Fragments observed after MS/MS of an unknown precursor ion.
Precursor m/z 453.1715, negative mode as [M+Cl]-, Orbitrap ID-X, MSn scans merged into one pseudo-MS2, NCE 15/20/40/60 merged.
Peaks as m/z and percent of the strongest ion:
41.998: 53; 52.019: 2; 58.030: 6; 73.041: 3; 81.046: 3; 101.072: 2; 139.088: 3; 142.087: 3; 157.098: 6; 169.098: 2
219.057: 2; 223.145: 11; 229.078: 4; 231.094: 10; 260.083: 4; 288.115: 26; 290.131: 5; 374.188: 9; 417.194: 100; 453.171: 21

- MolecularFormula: C21H27FN4O4
- Inferred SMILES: O=C(CN1CCC2(CC1)NC(=O)N(Cc1ccc(F)cc1)C2=O)NCC1CCCO1
